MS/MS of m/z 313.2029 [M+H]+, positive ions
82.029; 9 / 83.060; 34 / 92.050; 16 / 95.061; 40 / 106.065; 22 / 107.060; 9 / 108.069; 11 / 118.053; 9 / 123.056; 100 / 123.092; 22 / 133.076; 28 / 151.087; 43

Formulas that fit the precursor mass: C18H24N4O (+2.0 ppm), C8H22F2N10O (+3.2 ppm), C11H21FN10 (+6.9 ppm), C13H30FN2O3P (-7.0 ppm); 20 CHNOPSFCl formulas within 10 ppm. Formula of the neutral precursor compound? C18H24N4O. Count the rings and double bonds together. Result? 9. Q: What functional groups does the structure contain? amide, primary amine, benzene ring, pyrrolidine, pyrazole. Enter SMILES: CC(C)c1nn(C)cc1C(=O)N1CC(N)C(c2ccccc2)C1. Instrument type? Bruker timsTOF Pro 2. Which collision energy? 60 eV. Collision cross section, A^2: 179.1.
